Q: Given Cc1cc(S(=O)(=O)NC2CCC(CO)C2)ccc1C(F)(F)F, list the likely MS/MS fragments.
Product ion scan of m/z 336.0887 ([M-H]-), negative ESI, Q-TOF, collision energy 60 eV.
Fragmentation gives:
134.0410 999
135.0291 239
159.0424 182 C8H6F3-
112.0763 103 C6H10NO-
154.0471 80
202.1032 68
238.0165 45 C8H7F3NO2S-
174.0537 43
230.0985 42
160.0560 28
114.0921 26 C6H12NO-
165.9891 26
175.0390 21
